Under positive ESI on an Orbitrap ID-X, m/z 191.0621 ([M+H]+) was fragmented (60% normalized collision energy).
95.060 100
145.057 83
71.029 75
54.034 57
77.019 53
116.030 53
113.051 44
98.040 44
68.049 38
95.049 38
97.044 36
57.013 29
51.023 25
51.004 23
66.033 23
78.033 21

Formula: C7H8F2N2O2
Fragments: 145.057 C6H7F2N2+; 116.030 C5H4F2N+; 113.051 C5H6FN2+; 98.040 C5H5FN+; 95.060 C5H7N2+
Neutral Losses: CH2O2 (formic acid (or H2O + CO)) to 145.057
Groups: carboxylic acid, pyrazole
Smiles: Cc1cc(C(F)F)n(CC(=O)O)n1
